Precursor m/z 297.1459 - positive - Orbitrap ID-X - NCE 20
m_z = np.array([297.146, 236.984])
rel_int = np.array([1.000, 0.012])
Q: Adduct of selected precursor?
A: [M+H]+
Q: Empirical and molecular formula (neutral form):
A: C15H16N6O
